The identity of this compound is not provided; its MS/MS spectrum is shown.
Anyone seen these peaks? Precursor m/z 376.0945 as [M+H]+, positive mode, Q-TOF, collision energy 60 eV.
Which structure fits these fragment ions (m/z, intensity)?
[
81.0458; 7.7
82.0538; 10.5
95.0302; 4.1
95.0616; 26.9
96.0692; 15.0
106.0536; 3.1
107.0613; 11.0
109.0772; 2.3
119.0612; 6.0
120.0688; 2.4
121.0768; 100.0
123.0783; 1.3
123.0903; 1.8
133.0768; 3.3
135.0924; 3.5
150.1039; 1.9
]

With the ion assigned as [M+H]+, the free molecule has mass 376.0945 - 1.0073 = 375.0872.
Mass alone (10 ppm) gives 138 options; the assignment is C15H16F3N3O3S, error +2.1 ppm, RDBE 8.
My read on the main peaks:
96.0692 C5H8N2+, loss of C10H9F3NO3S
82.0538 C4H6N2+, loss of C11H11F3NO3S
The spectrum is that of N-({5H,6H,7H,8H-imidazo[1,2-a]pyridin-6-yl}methyl)-2-(trifluoromethoxy)benzene-1-sulfonamide, C15H16F3N3O3S, SMILES O=S(=O)(NCC1CCc2nccn2C1)c1ccccc1OC(F)(F)F.
